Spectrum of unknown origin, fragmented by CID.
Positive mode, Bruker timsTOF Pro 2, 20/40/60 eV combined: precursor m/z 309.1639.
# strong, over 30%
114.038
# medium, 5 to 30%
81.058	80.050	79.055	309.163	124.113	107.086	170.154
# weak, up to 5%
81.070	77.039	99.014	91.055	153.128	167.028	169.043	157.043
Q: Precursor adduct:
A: [M+H]+
Q: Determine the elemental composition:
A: C16H24N2O2S
Q: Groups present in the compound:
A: urea, thiophene
Q: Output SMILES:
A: CCOC1CC(NC(=O)Nc2cscc2C)C12CCCC2
